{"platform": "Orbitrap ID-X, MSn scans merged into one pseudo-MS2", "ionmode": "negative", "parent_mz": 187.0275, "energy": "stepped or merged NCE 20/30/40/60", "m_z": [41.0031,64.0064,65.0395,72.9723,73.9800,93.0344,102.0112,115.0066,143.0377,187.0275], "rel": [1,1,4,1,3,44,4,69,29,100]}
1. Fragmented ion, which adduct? [M-H]-
2. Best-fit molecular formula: C7H9ClN2O2
3. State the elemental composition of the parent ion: C7H8ClN2O2-
4. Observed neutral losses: CO2 (carbon dioxide) to 143.0377
5. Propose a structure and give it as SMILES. C(=O)(O)C(C)n1cc(Cl)c(C)n1
6. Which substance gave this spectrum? 2-(4-chloro-3-methyl-1H-pyrazol-1-yl)propanoic acid
